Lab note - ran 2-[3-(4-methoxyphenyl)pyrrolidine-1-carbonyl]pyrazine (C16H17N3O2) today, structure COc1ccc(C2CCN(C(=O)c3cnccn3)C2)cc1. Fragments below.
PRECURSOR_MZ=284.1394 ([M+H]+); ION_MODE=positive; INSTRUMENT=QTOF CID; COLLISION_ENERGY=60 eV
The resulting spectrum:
77.039 (35), 79.030 (100), 91.055 (67), 103.055 (57), 115.055 (29), 117.070 (21), 121.065 (65), 127.055 (20), 128.062 (37), 129.070 (15), 131.050 (56), 146.073 (16)
Collision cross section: 168.2
